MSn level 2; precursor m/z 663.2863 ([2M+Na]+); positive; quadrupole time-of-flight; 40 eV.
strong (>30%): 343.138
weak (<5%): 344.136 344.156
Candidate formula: C15H20N4O4
Assigned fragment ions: 343.138 C15H20N4NaO4+
